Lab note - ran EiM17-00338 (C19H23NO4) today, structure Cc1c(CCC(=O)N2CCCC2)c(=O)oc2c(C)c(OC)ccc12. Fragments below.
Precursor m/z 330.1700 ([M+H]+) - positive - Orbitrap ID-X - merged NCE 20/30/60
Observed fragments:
peak_mz	Height	label
158.072	2	C11H10O+
189.091	5	C12H13O2+
217.086	100	C13H13O3+
231.101	9	C14H15O3+
259.096	97	C15H15O4+
330.170	10	C19H24NO4+
